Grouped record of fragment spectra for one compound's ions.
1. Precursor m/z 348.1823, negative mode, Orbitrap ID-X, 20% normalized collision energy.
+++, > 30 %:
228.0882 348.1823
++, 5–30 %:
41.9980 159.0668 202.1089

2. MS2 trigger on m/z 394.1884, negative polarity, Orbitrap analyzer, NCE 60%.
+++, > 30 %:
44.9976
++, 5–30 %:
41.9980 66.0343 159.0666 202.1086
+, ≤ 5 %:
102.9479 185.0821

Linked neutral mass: 349.1896 from 348.1823 as [M-H]-; 349.1902 from 394.1884 as [M+HCOO]-
1. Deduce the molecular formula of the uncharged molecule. C20H23N5O
2. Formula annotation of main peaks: from the [M+HCOO]- precursor, 66.0343 C4H4N-, 41.9980 CNO-
3. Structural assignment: CCC(C(=O)NCCNc1ccc(-n2cccc2)nn1)c1ccccc1
